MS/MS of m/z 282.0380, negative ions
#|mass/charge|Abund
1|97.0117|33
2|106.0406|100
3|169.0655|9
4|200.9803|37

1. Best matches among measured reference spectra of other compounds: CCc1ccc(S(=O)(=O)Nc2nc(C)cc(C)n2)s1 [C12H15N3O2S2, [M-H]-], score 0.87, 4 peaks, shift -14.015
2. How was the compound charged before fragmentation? [M-H]-
3. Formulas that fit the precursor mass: C11H5N7O3 (-0.4 ppm), C11H13N3O2S2 (+1.3 ppm), C8H9ClF3N5O (+1.8 ppm), C7H14Cl2F3N3O (-4.7 ppm); 45 CHNOPSFCl formulas within 10 ppm
4. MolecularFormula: C11H13N3O2S2
5. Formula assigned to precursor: C11H12N3O2S2-
6. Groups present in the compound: sulfonamide, thiophene, pyrimidine
7. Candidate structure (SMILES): Cc1cc(C)nc(NS(=O)(=O)c2ccc(C)s2)n1
8. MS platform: Bruker timsTOF Pro 2
9. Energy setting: 40 eV
10. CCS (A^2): 163.6
